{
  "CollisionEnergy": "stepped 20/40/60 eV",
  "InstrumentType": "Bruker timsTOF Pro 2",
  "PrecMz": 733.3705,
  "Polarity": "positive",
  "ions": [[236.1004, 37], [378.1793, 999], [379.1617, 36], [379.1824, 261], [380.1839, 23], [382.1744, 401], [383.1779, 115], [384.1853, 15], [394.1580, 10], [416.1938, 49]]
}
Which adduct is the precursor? [2M+Na]+. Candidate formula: C20H25N3O3. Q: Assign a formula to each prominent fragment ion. 378.1793 C20H25N3NaO3+. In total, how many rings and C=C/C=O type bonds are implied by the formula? 10. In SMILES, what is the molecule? Cc1cccc(C(=O)N2CCCCC2c2nnc(C3CCOCC3)o2)c1. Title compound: 1-(3-methylbenzoyl)-2-[5-(oxan-4-yl)-1,3,4-oxadiazol-2-yl]piperidine.
